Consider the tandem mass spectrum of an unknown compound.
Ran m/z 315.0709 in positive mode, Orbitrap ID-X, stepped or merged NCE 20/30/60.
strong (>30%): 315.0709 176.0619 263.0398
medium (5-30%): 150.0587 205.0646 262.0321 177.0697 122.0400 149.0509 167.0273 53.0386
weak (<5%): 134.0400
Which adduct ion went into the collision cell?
[M+H]+
What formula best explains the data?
C15H11FN4OS
Proposed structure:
CC#CCSc1nnc2c(=O)n(-c3ccc(F)cc3)ccn12
